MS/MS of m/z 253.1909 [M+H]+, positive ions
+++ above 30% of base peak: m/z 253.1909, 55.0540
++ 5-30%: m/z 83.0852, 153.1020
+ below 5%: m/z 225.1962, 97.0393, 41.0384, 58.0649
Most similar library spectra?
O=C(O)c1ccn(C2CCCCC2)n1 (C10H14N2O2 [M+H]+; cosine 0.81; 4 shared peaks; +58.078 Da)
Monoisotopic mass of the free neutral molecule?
252.1838
Possible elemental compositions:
C14H24N2O2 (-0.6 ppm), C9H25ClN6 (+2.8 ppm), C7H24N8S (-3.3 ppm)
Formula:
C14H24N2O2
What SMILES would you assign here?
CC(C)CC1COC(C2=NC(CC(C)C)CO2)=N1
What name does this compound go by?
(4R,4'R)-4,4'-Diisobutyl-4,4',5,5'-tetrahydro-2,2'-bioxazole
Instrument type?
Orbitrap ID-X
Which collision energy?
NCE 20/45/60 merged
